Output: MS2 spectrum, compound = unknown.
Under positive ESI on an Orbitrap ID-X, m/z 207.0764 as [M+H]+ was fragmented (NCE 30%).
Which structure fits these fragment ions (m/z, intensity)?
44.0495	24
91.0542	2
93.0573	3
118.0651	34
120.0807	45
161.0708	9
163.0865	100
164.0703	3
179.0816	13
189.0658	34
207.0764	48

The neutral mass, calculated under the [M+H]+ assumption, is 207.0764 - 1.0073 = 206.0691 Da.
5 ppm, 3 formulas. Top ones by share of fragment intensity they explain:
C10H10N2O3 -0.1 ppm, 100%
C8H12F2N2S +1.0 ppm, 28%
C5H11ClN6O +4.1 ppm, 9%
Flag: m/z 163.0865 has no C8H12F2N2S-derived formula; C10H10N2O3 gives C9H11N2O+.
C10H10N2O3 was retained as the molecular formula: -0.1 ppm, RDBE 7, best fragment agreement.
Major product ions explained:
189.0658 C10H9N2O2+, loss of water (H2O)
163.0865 C9H11N2O+, loss of carbon dioxide (CO2)
120.0807 C8H10N+, loss of C2HNO3
118.0651 C8H8N+, loss of C2H3NO3
44.0495 C2H6N+, loss of C8H5NO3
Substructure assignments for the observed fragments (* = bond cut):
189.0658 *C(=O)c1ccc(N2CCNC2=O)cc1
163.0865 *c1ccc(N2CCNC2=O)cc1
The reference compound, N1CCN(c2ccc(C(=O)O)cc2)C1=O, has the formula C10H10N2O3.
